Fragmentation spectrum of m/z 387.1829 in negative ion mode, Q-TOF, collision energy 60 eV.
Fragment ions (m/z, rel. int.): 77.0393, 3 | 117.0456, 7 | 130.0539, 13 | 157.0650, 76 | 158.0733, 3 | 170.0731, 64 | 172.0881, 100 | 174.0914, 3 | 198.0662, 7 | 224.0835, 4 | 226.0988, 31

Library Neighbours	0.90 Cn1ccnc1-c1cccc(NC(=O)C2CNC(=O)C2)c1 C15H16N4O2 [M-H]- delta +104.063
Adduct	[M-H]-
Neutral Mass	388.1899
Formula	C23H24N4O2
Fragments	226.0988 C13H12N3O-, 198.0662 C11H8N3O-, 172.0881 C10H10N3-, 170.0731 C10H8N3-, 157.0650 C11H9O-
Smiles	c1ccc(NC(=O)C2CC(=O)N(C(C)c3ccccc3)C2)cc1-c1nccn1C
